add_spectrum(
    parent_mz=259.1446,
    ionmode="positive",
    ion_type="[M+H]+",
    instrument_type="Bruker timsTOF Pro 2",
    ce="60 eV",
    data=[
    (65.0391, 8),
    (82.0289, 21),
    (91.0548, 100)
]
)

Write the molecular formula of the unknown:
C15H18N2O2
What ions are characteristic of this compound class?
91.0548 = benzyl/tropylium
Equivalents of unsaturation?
8
Does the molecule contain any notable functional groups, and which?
amide; benzene ring
Structure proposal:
Cc1cc(C(=O)NC(C)CCc2ccccc2)on1
